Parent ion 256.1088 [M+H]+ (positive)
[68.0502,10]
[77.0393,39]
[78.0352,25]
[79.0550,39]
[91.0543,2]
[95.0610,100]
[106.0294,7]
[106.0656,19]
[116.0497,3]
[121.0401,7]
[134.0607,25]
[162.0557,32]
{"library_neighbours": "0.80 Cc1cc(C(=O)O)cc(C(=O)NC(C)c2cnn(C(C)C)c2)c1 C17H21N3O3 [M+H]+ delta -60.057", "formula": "C14H13N3O2", "precursor_ion": "C14H14N3O2+", "fragments": "162.0557 C9H8NO2+; 134.0607 C8H8NO+; 106.0656 C7H8N+; 95.0610 C5H7N2+; 78.0352 C5H4N+", "smiles": "O=C(Nc1cccnc1)c1cc2c([nH]c1=O)CCC2", "instrument": "Bruker timsTOF Pro 2", "collision_energy": "60 eV", "ccs": "160.9"}
